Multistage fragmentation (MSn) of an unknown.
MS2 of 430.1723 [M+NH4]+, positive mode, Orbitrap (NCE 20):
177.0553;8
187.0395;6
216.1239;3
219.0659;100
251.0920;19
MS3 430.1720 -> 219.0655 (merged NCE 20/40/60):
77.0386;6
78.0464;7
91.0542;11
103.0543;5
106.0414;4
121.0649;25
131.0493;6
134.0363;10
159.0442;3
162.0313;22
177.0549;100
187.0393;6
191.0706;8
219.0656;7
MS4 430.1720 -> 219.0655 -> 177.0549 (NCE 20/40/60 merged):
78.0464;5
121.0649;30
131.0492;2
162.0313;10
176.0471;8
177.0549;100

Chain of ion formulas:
C19H28NO10+ -(C7H17NO6)-> C12H11O4+ -(C2H2O)-> C10H9O3+
Molecular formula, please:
C19H24O10
Chemical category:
Organooxygen compounds / Carbohydrates and carbohydrate conjugates
Identify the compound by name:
Cnidioside B methyl ester
Inferred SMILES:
COC(=O)CCc1cc2ccoc2c(OC)c1OC1OC(CO)C(O)C(O)C1O
